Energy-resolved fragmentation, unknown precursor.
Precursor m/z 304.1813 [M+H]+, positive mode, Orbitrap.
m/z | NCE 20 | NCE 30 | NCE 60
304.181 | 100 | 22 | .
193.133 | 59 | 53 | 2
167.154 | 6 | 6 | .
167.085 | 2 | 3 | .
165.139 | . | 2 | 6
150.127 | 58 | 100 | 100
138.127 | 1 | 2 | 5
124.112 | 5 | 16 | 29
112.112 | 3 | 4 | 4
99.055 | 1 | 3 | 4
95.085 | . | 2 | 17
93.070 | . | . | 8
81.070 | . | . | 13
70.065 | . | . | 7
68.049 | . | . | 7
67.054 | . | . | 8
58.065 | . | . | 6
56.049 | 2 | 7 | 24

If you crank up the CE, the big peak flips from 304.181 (C17H23FN3O+) to 150.127 (C10H16N+).
{"formula": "C17H22FN3O", "smiles": "O=C(Nc1ccccc1F)N1CC(N2CC3CCCC3C2)C1"}
